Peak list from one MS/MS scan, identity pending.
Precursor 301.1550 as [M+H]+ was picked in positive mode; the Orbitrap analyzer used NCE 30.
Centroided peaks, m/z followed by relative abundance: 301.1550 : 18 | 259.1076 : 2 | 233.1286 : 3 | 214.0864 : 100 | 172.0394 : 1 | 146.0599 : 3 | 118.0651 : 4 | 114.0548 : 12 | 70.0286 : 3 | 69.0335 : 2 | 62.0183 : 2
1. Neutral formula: C17H20N2O3
2. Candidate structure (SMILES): O=C(c1cccc2c1CCN2C(=O)C1CC1)N1CCOCC1
